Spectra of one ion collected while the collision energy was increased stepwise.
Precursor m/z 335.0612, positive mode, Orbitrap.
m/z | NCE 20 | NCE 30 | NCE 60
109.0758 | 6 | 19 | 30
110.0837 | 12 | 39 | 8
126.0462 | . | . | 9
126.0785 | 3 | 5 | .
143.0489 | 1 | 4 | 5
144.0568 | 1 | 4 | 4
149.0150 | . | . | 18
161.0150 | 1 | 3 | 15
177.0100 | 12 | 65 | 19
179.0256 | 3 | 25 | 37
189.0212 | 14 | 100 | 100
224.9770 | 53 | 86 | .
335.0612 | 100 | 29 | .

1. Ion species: [M+H]+
2. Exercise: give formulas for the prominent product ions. 224.9770 C10H6ClO2S+, 161.0150 C10H6Cl+, 110.0837 C6H10N2+, 109.0758 C6H9N2+
3. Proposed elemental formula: C16H15ClN2O2S
4. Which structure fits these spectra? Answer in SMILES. CCc1nc(C)cn1S(=O)(=O)c1ccc(Cl)c2ccccc12
